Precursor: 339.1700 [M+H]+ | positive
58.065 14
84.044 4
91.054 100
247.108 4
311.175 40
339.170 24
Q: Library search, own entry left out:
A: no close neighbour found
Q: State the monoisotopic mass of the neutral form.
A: 338.1630
Q: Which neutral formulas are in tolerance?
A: C10H20F2N8O3 (+0.2 ppm), C20H22N2O3 (-0.9 ppm), C15H31ClN2S2 (+3.0 ppm), C13H28ClN4O2P (-3.3 ppm); 21 CHNOPSFCl formulas within 5 ppm
Q: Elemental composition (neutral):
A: C20H22N2O3
Q: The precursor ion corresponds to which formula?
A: C20H23N2O3+
Q: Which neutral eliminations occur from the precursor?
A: CO (carbon monoxide) to 311.175
Q: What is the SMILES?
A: CCOc1ccc(N2C(=O)CC(N(C)Cc3ccccc3)C2=O)cc1
Q: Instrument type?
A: Orbitrap ID-X
Q: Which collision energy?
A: NCE 20%
